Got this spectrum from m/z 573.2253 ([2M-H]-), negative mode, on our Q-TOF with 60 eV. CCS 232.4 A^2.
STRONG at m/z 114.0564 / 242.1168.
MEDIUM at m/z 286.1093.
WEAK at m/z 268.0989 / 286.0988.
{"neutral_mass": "287.1158", "formula": "C16H17NO4", "rdbe": "9", "groups": "carboxylic acid; amide; benzene ring; pyrrolidine; furan", "smiles": "O=C(O)C1CCCN1C(=O)CCc1cc2ccccc2o1"}
